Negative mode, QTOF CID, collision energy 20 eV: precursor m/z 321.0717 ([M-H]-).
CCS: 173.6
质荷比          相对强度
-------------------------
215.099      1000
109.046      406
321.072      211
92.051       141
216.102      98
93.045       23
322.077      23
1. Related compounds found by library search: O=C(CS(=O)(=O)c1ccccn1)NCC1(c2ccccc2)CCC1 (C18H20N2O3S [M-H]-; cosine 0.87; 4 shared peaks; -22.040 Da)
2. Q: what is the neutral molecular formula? C15H15FN2O3S
3. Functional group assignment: amide, sulfone, benzene ring, pyridine, aryl fluoride
4. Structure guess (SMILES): O=C(CS(=O)(=O)c1ccccn1)NCCc1ccc(F)cc1
